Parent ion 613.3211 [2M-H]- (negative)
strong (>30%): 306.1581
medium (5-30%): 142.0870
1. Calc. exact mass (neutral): 307.1644
2. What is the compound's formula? C14H21N5O3
3. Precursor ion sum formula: C28H41N10O6-
4. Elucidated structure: CC1CC(C(=O)O)CN(C(=O)Nc2cnc(N(C)C)nc2)C1
5. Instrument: Bruker timsTOF Pro 2
6. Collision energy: 20 eV
7. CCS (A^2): 248.9
